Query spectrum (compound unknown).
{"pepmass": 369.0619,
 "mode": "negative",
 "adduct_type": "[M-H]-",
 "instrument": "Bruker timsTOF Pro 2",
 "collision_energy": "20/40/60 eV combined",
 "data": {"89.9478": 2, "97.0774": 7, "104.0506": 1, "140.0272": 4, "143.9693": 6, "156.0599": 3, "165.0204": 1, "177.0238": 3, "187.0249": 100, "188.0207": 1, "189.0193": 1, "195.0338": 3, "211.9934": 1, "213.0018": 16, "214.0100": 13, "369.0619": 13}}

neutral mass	370.0689
precursor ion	C15H18ClN4OS2-
fragments	214.0100 C9H9ClNOS-, 143.9693 C3H2N3S2-, 140.0272 C7H7ClN-
formula	C15H19ClN4OS2
rdbe	8
groups	amide, aniline nitrogen, thioether, benzene ring, aryl chloride
smiles	c1(SCC(=O)Nc2ccc(C)cc2Cl)nnc(NCC(C)C)s1
